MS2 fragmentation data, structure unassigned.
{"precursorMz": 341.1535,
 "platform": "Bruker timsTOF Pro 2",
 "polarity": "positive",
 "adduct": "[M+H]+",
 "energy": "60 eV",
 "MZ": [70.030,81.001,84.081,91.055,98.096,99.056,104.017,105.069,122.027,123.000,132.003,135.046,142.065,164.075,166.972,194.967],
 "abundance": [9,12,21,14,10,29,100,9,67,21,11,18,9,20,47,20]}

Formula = C16H24N2O4S
Smiles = Cc1cccc(OCCNC(=O)N2CCC(C)S(=O)(=O)CC2)c1
